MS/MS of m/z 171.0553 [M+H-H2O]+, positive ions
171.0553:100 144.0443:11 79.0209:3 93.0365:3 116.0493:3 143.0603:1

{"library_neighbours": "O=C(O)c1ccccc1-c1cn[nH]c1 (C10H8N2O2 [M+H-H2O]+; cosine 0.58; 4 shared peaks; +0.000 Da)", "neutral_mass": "188.0586", "formula": "C10H8N2O2", "groups": "carboxylic acid; benzene ring; pyrazole", "smiles": "O=C(O)c1cn[nH]c1-c1ccccc1", "instrument": "Orbitrap ID-X", "collision_energy": "20% (normalized)"}
